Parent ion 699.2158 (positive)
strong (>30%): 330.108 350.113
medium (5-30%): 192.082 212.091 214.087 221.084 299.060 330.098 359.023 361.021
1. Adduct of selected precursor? [2M+H]+
2. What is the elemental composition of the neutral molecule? C17H14F3N3O2
3. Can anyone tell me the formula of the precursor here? C34H29F6N6O4+
4. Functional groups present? amide; alcohol; nitrile; benzene ring; pyrrolidine; trifluoromethyl
5. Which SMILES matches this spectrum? C1C(O)CN(C(=O)c2c[nH]c(C#N)c2)C1c1ccccc1C(F)(F)F
6. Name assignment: 4-{4-hydroxy-2-[2-(trifluoromethyl)phenyl]pyrrolidine-1-carbonyl}-1H-pyrrole-2-carbonitrile
7. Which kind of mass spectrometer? Bruker timsTOF Pro 2
8. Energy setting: 40 eV
9. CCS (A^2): 238.1
